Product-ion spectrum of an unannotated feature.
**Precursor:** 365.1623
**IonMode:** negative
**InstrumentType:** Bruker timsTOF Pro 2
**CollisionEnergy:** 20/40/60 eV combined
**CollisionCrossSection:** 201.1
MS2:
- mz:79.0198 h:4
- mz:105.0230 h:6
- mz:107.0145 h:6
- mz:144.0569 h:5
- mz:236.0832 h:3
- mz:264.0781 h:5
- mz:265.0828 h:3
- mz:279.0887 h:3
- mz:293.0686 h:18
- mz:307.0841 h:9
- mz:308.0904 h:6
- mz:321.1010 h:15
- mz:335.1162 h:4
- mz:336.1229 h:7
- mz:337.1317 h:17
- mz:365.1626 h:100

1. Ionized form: [M-H]-
2. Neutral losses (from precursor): C2H4 (ethylene) to 337.1317
3. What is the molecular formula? C20H22N4O3
4. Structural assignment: c1c(NC(=O)c2ccc(OCC)c(OC)c2)ccc2nnc(C3CCC3)n12
5. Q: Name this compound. N-{3-cyclobutyl-[1,2,4]triazolo[4,3-a]pyridin-6-yl}-4-ethoxy-3-methoxybenzamide
